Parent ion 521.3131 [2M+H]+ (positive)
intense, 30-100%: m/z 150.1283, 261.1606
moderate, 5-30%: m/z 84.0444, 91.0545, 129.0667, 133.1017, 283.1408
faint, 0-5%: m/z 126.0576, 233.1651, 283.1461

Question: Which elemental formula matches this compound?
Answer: C15H20N2O2
Question: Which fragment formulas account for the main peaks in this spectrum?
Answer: 261.1606 C15H21N2O2+, 150.1283 C10H16N+, 84.0444 C4H6NO+
Question: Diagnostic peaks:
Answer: 91.0545 = benzyl/tropylium
Question: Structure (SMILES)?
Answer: c1ccccc1C(CC)CNC(=O)C1CCC(=O)N1
Question: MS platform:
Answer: Bruker timsTOF Pro 2
Question: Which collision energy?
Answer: 40 eV
Question: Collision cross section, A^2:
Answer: 228.1
